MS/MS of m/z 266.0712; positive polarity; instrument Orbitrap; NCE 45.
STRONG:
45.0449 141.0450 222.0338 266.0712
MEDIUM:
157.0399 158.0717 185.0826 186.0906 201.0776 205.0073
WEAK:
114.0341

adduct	[M+H]+
candidate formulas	C5H14F3N5S2 (-1.3 ppm), C10H17ClNO3P (+1.8 ppm), C7H12FN5O3S (-2.1 ppm), C10H11N5O2S (+2.2 ppm), C9H13ClFN3O3 (+3.7 ppm); 15 CHNOPSFCl formulas within 5 ppm
formula	C10H11N5O2S
precursor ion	C10H12N5O2S+
fragments	186.0906 C10H10N4+, 185.0826 C10H9N4+
class	Benzenoids > Benzene and substituted derivatives > Benzenesulfonamides
groups	aniline nitrogen; sulfonamide; benzene ring; pyrimidine
smiles	n1cnc(Nc2ccc(S(N)(=O)=O)cc2)cc1N
name	4-[(6-AMINO-4-PYRIMIDINYL)AMINO]BENZENESULFONAMIDE
